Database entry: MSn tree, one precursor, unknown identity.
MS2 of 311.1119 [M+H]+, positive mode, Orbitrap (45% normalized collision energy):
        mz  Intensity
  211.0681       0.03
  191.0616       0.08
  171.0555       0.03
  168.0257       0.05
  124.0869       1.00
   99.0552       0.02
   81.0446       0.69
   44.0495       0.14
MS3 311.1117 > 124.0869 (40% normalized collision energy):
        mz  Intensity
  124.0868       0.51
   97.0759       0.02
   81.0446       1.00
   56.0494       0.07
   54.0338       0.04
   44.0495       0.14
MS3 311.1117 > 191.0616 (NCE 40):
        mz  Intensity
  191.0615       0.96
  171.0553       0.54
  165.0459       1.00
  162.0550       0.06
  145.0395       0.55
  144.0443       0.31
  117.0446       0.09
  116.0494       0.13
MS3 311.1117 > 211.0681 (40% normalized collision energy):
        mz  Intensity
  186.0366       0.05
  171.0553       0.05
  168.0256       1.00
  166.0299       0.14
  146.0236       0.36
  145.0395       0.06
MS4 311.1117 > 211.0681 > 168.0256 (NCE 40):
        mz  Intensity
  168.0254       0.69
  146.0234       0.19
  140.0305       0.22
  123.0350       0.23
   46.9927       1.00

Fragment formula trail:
C14H14F3N4O+ -(C8H4F3NO)-> C6H10N3+
C14H14F3N4O+ -(C4H6F2N2)-> C10H8FN2O+
C14H14F3N4O+ -(C4H5FN2)-> C10H9F2N2O+ -(C2H5N)-> C8H4F2NO+
1. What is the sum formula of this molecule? C14H13F3N4O
2. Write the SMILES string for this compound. O=C(Nc1ccccc1C(F)(F)F)N1CCn2cncc2C1
